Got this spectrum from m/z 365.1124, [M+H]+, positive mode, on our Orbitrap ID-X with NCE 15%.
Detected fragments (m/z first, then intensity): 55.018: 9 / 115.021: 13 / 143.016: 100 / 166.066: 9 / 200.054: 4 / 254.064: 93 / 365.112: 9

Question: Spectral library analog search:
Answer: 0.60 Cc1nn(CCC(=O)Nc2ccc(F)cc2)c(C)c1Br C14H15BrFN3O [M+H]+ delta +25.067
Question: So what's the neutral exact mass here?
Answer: 364.1057
Question: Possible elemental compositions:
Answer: C23H21ClS (-0.3 ppm), C18H18F2N2O2S (-1.6 ppm), C8H23Cl2N8O2P (-2.0 ppm), C16H12F4N6 (-2.3 ppm), C11H23F2N2O5PS (+4.9 ppm); 66 CHNOPSFCl formulas within 5 ppm
Question: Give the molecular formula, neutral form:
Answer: C18H18F2N2O2S
Question: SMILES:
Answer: O=C(CCSCCC(=O)Nc1cccc(F)c1)Nc1cccc(F)c1
